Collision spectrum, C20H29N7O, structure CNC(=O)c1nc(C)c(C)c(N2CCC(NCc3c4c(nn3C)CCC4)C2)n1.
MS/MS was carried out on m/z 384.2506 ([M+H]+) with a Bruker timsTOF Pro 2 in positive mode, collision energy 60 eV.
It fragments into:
94.066:66 95.061:21 106.066:73 107.071:65 119.061:30 120.069:34 135.092:999
Ion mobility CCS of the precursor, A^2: 189.9
